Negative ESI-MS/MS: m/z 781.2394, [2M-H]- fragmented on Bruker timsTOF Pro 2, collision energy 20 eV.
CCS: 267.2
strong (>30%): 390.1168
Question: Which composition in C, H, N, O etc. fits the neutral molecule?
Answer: C20H19F2NO5
